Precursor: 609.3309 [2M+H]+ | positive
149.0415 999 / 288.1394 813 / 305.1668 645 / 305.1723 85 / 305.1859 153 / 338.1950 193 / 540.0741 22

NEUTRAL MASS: 304.1609
FORMULA: C17H24N2OS
FRAGMENTS: 305.1668 C17H25N2OS+; 149.0415 C9H9S+
SMILES: NCCC1CCCCN1C(=O)C1CCSc2ccccc21
INSTRUMENT: Bruker timsTOF Pro 2
COLLISION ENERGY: 60 eV
CCS: 237.8
